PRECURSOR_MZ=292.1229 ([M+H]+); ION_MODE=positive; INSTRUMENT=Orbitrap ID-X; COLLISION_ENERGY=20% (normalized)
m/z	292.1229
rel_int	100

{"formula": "C13H17N5OS"}
